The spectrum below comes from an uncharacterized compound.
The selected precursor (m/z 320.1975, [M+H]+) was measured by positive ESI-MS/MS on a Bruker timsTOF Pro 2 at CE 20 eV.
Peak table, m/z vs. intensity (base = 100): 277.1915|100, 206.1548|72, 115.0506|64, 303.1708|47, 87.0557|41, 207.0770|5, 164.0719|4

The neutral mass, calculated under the [M+H]+ assumption, is 320.1975 - 1.0073 = 319.1902 Da.
Searched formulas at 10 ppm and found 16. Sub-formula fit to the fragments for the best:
C17H25N3O3 +2.0 ppm, 100%
C11H26N7O2P +5.2 ppm, 99%
C10H22FN9O2 +6.8 ppm, 99%
Parsimony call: C17H25N3O3 (+2.0 ppm, RDBE 7) beats C11H26N7O2P, which covers the fragments equally but needs more heteroatom kinds.
Sub-formulas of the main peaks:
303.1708 C17H23N2O3+, loss of ammonia (H3N)
277.1915 C16H25N2O2+, loss of isocyanic acid (CHNO)
206.1548 C13H20NO+, loss of C4H6N2O2
115.0506 C4H7N2O2+, loss of C13H19NO
87.0557 C3H7N2O+, loss of C14H19NO2
Portions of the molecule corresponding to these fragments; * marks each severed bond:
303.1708 *C(=O)NC(C)C(=O)Nc1ccc(OCC2CCCCC2)cc1
277.1915 *NC(C)C(=O)Nc1ccc(OCC2CCCCC2)cc1
206.1548 *Nc1ccc(OCC2CCCCC2)cc1
115.0506 *C(=O)C(C)NC(N)=O
Identified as CC(NC(N)=O)C(=O)Nc1ccc(OCC2CCCCC2)cc1 (molecular formula C17H25N3O3).
